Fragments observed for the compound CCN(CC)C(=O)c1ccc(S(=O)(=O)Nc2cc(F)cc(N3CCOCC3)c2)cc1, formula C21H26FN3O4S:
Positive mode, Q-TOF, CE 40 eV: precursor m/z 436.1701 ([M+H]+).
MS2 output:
138.059 3
151.067 4 C8H8FN2+
152.075 9
165.083 7 C9H10FN2+
168.082 7 C9H11FNO+
169.090 16
177.115 21 C11H15NO+
178.090 5
181.078 6 C9H10FN2O+
195.093 6 C10H12FN2O+
196.101 100
255.093 59
299.119 47
372.209 6
434.155 4
436.170 21 C21H27FN3O4S+
